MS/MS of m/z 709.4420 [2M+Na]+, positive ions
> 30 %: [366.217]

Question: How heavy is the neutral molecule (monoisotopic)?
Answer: 343.2260
Question: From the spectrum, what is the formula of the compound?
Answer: C20H29N3O2
Question: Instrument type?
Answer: Bruker timsTOF Pro 2
Question: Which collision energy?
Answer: stepped 20/40/60 eV
Question: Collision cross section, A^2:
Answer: 279.1
